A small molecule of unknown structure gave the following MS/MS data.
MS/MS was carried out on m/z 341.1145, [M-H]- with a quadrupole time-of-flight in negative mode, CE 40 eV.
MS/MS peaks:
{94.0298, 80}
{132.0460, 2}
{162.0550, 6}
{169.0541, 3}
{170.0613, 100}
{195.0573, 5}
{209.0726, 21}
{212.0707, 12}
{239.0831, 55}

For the [M-H]- case the neutral comes to 341.1145 + 1.0073 = 342.1218 Da.
79 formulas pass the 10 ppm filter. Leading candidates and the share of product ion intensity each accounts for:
C18H18N2O5 +0.6 ppm, 100%
C19H14N6O -3.3 ppm, 100%
C12H19N6O4P +3.6 ppm, 100%
C11H16ClFN10 -4.2 ppm, 100%
While C18H18N2O5 and C19H14N6O explain an equal share of the peaks, the assignment goes to C18H18N2O5 (+0.6 ppm, RDBE 11).
Major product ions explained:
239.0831 C14H11N2O2-, loss of C4H6O3
212.0707 C13H10NO2-, loss of C5H7NO3
209.0726 C13H9N2O-, loss of C5H8O4
195.0573 C12H7N2O-, loss of C6H10O4
170.0613 C11H8NO-, loss of C7H9NO4
162.0550 C9H8NO2-, loss of C9H9NO3
94.0298 C5H4NO-, loss of C13H13NO4
Annotation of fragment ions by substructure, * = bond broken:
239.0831 *CCN(*)C(=O)c1ccc(Oc2cccnc2)cc1
170.0613 *c1ccc(Oc2cccnc2)cc1
94.0298 *Oc1cccnc1
Everything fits 2-{4-[4-(pyridin-3-yloxy)benzoyl]morpholin-3-yl}acetic acid, C18H18N2O5, SMILES O=C(O)CC1COCCN1C(=O)c1ccc(Oc2cccnc2)cc1.
